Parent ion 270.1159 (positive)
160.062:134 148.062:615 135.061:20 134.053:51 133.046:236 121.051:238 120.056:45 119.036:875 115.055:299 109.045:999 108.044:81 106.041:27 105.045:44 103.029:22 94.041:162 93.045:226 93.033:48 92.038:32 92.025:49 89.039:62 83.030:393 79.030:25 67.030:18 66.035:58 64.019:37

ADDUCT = [M+H]+
NEUTRAL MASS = 269.1077
FORMULA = C14H12FN5
PRECURSOR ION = C14H13FN5+
FRAGMENTS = 148.062 C6H6N5+, 119.036 C5H3N4+, 109.045 C7H6F+
SMILES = Fc1ccccc1C1CN(c2ncnc3[nH]ncc23)C1
NAME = 3-(2-fluorophenyl)-1-{1H-pyrazolo[3,4-d]pyrimidin-4-yl}azetidine
INSTRUMENT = Bruker timsTOF Pro 2
COLLISION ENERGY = 60 eV
CCS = 161.7
